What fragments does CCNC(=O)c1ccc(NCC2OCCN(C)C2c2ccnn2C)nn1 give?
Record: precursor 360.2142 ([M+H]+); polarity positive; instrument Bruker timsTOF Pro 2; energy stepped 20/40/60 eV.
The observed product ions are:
79.0293  0.03, 86.0599  0.10, 95.0608  0.06, 96.0686  0.06, 107.0605  0.02, 109.0763  0.03, 112.0760  0.28, 125.0713  0.83, 179.0930  0.36, 182.1293  0.24, 194.1286  0.08, 285.1453  0.43, 360.2146  1.00
